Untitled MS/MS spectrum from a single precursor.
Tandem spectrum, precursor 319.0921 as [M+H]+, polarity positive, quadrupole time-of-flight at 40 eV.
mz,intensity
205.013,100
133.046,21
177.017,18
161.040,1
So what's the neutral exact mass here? 318.0838
Elemental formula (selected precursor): C16H16FN2O2S+
Which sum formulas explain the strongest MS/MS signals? 205.013 C11H6FOS+; 177.017 C10H6FS+
The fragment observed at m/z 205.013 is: C11H6FOS+
Name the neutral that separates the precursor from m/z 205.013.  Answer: C5H10N2O
Formula: C16H15FN2O2S
Calc. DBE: 10
Which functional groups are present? amide; benzene ring; pyrrolidine; thiophene; aryl fluoride
What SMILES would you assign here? NC(=O)C1CCN(C(=O)c2sccc2-c2ccc(F)cc2)C1
